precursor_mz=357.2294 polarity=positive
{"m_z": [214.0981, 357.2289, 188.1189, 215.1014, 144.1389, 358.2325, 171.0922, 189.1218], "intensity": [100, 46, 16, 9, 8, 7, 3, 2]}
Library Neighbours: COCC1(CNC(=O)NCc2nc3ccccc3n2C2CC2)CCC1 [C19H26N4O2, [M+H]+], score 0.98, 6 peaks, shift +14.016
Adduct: [M+H]+
Candidate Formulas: C13H28N10S (+0.6 ppm), C20H28N4O2 (+2.5 ppm), C10H29FN10OS (-2.6 ppm), C19H33ClN2O2 (-2.6 ppm), C19H32O6 (+6.3 ppm); 33 CHNOPSFCl formulas within 10 ppm
Formula: C20H28N4O2
Precursor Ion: C20H29N4O2+
Name: 3-[(1-cyclopropyl-1H-1,3-benzodiazol-2-yl)methyl]-1-[(2-hydroxy-1-methylcyclohexyl)methyl]urea
Smiles: CC1(CNC(=O)NCc2nc3ccccc3n2C2CC2)CCCCC1O
Instrument: Bruker timsTOF Pro 2
Collision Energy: 20 eV
Ccs: 192.0
